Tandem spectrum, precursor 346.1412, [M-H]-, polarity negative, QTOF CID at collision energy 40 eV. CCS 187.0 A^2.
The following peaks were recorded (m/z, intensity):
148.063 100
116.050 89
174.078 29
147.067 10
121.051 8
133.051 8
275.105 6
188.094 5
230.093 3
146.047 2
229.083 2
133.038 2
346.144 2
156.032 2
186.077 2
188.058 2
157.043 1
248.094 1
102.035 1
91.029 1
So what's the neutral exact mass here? 347.1495
Q: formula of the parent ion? C18H16N7O-
Annotated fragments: 275.105 C15H11N6-; 188.094 C9H10N5-; 174.078 C8H8N5-; 148.063 C6H6N5-; 147.067 C7H7N4-; 133.051 C6H5N4-; 121.051 C5H5N4-; 116.050 C8H6N-
The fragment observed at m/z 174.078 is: C8H8N5-
The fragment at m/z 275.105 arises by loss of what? C3H5NO
Top-ranked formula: C18H17N7O
RDBE: 14
What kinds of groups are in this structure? lactam, aniline nitrogen, nitrile, benzene ring, pyrazole, pyrimidine
Structure, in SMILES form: Cn1ncc2c(NC3CCN(Cc4ccc(C#N)cc4)C3=O)ncnc21
